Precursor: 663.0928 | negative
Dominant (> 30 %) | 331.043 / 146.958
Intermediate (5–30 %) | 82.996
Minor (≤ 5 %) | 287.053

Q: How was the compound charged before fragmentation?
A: [2M-H]-
Q: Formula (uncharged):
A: C12H16N2O5S2
Q: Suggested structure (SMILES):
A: O=C(O)C1CCCN(C(=O)CNS(=O)(=O)c2cccs2)C1
Q: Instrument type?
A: Bruker timsTOF Pro 2
Q: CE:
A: stepped 20/40/60 eV
Q: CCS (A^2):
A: 230.5
